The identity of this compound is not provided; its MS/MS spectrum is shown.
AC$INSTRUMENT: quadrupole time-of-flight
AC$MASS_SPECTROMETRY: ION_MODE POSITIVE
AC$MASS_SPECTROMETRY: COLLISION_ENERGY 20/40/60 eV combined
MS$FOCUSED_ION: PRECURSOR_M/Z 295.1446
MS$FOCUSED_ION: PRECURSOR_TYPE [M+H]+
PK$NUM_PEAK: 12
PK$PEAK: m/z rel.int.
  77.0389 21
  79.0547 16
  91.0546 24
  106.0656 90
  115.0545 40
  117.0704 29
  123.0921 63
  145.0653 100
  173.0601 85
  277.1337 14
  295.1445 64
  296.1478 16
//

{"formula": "C18H18N2O2", "smiles": "Cc1ccnc(CNC(=O)Cc2coc3cc(C)ccc23)c1"}
